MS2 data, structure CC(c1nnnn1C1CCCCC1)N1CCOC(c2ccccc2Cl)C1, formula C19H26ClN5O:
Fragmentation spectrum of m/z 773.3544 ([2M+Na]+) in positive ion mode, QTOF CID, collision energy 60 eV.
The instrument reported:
<peaks>
<mz>147.090</mz><i>15</i>
<mz>175.096</mz><i>31</i>
<mz>246.066</mz><i>29</i>
<mz>398.172</mz><i>100</i>
</peaks>
